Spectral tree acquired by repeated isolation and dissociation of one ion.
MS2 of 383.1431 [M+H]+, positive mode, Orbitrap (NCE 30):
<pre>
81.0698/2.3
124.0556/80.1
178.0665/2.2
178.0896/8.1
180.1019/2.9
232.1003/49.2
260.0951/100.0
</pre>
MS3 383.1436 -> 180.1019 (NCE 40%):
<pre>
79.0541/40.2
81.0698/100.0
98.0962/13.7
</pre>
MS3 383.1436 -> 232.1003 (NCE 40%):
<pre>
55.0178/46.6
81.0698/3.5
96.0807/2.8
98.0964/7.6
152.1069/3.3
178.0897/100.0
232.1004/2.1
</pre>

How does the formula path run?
C18H24FN2O4S+ -(C8H10FNO2S)-> C10H14NO2+
C18H24FN2O4S+ -(C8H6FNO)-> C10H18NO3S+
formula	C18H23FN2O4S
smiles	CS(=O)(=O)CC1CCCN(C(=O)C2CC(=O)N(c3cccc(F)c3)C2)C1
